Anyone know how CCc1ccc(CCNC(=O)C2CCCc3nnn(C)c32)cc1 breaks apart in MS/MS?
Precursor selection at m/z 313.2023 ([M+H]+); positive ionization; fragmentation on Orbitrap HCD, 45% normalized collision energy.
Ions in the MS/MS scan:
105.0698/30[C8H9+] 108.0807/45[C7H10N+] 110.0964/37[C7H12N+] 133.1012/46[C10H13+] 136.0869/77[C7H10N3+] 137.0947/100[C7H11N3+] 164.0819/45[C8H10N3O+] 313.2023/54[C18H25N4O+]
